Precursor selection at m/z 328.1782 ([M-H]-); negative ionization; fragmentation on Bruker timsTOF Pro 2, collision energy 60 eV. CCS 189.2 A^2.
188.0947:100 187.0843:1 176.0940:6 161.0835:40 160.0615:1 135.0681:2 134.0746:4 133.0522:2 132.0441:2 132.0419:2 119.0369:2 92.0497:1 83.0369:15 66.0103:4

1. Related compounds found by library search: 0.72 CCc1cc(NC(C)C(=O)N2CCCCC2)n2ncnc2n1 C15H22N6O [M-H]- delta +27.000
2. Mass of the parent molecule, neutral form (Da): 329.1852
3. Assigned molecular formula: C17H23N5O2
4. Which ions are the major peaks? 188.0947 C9H10N5-; 176.0940 C8H10N5-; 161.0835 C8H9N4-
5. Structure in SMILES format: CCCc1cc(N2CC3CCCCC3(C(=O)O)C2)n2ncnc2n1
